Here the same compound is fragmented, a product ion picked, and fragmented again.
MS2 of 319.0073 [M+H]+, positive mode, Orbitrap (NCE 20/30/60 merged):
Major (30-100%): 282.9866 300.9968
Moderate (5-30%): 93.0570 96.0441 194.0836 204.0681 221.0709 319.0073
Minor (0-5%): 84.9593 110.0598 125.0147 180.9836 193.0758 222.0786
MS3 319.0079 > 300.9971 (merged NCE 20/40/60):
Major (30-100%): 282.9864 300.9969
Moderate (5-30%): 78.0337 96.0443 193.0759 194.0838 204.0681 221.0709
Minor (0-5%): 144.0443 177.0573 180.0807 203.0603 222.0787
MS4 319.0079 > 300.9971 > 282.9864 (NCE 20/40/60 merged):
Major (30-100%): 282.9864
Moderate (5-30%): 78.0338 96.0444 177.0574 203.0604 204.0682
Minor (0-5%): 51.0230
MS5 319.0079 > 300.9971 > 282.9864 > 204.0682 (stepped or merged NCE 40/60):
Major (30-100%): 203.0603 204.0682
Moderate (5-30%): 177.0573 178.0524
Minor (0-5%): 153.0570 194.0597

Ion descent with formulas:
C14H12BrN2O2+ -(H2O)-> C14H10BrN2O+ -(H2O)-> C14H8BrN2+ -(Br)-> C14H8N2+
- So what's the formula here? C14H11BrN2O2
- Class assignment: Indoles and derivatives / Indolines
- Deduced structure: N1C(=O)C(O)(Cc2ccccn2)c2cc(Br)ccc21
